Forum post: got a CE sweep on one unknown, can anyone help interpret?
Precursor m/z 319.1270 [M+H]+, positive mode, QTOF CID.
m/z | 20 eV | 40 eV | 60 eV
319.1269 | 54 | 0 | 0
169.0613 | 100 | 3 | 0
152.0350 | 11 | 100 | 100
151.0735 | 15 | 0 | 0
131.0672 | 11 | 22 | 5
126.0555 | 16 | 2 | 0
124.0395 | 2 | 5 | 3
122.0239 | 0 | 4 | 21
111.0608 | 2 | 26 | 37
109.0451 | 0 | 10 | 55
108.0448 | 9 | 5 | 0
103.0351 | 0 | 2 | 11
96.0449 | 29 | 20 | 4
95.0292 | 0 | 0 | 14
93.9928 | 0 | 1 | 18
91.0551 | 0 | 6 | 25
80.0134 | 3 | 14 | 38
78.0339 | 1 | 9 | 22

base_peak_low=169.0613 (C7H9N2O3+); base_peak_high=152.0350 (C7H6NO3+)
Question: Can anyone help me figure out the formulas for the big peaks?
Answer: 169.0613 C7H9N2O3+, 152.0350 C7H6NO3+, 151.0735 C7H10F3+, 131.0672 C7H9F2+, 126.0555 C6H8NO2+, 122.0239 C6H4NO2+, 111.0608 C7H8F+, 109.0451 C7H6F+
Question: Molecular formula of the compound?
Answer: C14H17F3N2O3
Question: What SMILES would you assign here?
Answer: C1CC(NC(=O)c2noc3c2COCC3)CC(C(F)(F)F)C1
